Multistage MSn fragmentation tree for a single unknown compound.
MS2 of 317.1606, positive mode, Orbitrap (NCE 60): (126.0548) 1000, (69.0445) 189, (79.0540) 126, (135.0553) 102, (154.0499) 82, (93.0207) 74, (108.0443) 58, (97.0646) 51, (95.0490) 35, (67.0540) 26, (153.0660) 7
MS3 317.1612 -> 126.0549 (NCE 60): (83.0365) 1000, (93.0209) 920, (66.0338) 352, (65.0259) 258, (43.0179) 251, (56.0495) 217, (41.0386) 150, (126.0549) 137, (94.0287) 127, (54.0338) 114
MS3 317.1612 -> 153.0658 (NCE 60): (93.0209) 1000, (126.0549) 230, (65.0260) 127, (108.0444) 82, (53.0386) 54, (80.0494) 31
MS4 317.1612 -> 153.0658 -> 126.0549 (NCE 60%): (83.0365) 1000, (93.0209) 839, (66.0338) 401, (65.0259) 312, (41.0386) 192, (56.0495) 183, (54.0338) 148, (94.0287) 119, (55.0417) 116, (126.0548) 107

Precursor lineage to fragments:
C16H21N4O3+ -(C10H13N3O)-> C6H8NO2+
C16H21N4O3+ -(C9H12N2O)-> C7H9N2O2+ -(CHN)-> C6H8NO2+
Adduct: [M+H]+
Formula: C16H20N4O3
Smiles: COc1cccc(C(=O)NC2CC(Cn3ccnc3)CC2O)n1
